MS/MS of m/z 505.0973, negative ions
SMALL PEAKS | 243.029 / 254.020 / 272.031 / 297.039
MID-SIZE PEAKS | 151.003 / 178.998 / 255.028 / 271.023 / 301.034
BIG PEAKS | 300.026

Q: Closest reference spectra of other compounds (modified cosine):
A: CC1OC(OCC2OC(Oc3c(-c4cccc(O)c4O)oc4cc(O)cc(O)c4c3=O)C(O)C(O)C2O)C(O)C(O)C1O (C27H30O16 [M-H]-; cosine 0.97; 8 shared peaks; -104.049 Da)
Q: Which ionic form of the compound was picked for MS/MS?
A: [M-H]-
Q: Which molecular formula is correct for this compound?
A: C23H22O13
Q: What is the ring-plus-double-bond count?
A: 13
Q: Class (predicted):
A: Flavonoid glycosides
Q: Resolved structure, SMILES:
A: CC(=O)OCC1OC(Oc2c(-c3ccc(O)c(O)c3)oc3cc(O)cc(O)c3c2=O)C(O)C(O)C1O
Q: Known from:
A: Morus alba, Consolida oliveriana, Morus indica and others
Q: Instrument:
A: Orbitrap ID-X
Q: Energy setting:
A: NCE 45
